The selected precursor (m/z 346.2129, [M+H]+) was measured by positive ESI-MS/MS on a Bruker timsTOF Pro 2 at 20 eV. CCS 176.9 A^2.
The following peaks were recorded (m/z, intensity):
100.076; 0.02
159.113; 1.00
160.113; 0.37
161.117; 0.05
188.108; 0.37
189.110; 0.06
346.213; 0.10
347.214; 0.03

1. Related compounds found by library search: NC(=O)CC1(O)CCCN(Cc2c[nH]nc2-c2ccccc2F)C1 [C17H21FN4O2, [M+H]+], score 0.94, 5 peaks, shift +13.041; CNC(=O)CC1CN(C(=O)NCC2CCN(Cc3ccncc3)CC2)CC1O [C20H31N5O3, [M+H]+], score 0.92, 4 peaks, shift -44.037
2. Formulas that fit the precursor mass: C19H27N3O3 (+1.1 ppm), C17H29F2N3S (+1.7 ppm), C13H29F2N3O5 (-5.5 ppm); 26 CHNOPSFCl formulas within 10 ppm
3. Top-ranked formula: C19H27N3O3
4. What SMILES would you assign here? C1(CNC(C)=O)CN(C(=O)C2(c3ccccc3)CCNCC2)CCO1
